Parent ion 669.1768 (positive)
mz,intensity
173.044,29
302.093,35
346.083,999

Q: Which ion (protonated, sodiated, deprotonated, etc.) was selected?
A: [2M+Na]+
Q: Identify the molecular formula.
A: C14H17N3O4S
Q: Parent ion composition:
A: C28H34N6NaO8S2+
Q: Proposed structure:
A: CC(C)n1cnc(S(=O)(=O)N(C)c2ccccc2C(=O)O)c1
Q: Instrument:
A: Bruker timsTOF Pro 2
Q: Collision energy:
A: 40 eV
Q: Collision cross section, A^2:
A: 246.9
